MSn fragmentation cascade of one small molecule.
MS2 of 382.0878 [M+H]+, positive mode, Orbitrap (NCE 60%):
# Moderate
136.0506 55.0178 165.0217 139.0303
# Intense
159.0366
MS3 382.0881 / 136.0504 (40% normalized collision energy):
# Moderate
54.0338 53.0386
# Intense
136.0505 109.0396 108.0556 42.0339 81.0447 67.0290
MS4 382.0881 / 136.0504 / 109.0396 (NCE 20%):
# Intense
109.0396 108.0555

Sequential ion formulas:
C16H15ClF2N5O2+, minus C10H9ClF2N2O gives C6H6N3O+, minus CHN gives C5H5N2O+
{"formula": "C16H14ClF2N5O2", "smiles": "Cn1cc(C(=O)NCCc2nc(-c3ccc(Cl)cc3)no2)c(C(F)F)n1"}
